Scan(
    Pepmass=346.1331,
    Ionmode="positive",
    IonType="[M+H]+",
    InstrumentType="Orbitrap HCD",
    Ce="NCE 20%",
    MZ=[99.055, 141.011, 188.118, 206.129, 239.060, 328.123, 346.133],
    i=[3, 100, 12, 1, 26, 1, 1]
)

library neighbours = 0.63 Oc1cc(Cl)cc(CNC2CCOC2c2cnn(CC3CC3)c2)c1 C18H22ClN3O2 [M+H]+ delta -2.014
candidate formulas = C16H19N5O2S (-0.4 ppm), C10H22Cl2FN7O (+3.3 ppm), C13H20FN5O3S (-3.7 ppm), C9H22ClFN7O2P (+3.8 ppm); 30 CHNOPSFCl formulas within 5 ppm
formula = C16H19N5O2S
precursor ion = C16H20N5O2S+
rdbe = 10
smiles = N(NC(=O)Cc1csc(N)n1)=C(C)CC(=O)Nc1ccccc1C
name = (3E)-3-{2-[(2-amino-1,3-thiazol-4-yl)acetyl]hydrazinylidene}-N-(2-methylphenyl)butanamide
